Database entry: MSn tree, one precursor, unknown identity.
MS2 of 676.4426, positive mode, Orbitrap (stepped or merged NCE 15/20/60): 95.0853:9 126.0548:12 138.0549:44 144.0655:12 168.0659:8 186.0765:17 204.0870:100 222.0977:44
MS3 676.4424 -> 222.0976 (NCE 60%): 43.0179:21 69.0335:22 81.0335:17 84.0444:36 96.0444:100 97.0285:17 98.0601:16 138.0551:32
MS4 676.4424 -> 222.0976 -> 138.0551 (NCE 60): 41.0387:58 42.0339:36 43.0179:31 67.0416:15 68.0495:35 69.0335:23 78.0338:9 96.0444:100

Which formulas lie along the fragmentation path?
C38H62NO9+ -(C30H46O3)-> C8H16NO6+ -(CH8O4)-> C7H8NO2+
1. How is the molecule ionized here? [M+H]+
2. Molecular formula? C38H61NO9
3. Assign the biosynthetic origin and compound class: Terpenoids > Triterpenoids > Oleanane triterpenoids
4. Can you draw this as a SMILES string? CC(=O)NC1C(OC2CCC3(C)C(CCC4(C)C3CC=C3C5CC(C)(C)CCC5(C(=O)O)C(O)CC34C)C2(C)C)OC(CO)C(O)C1O
5. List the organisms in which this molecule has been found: Tetrapleura tetraptera
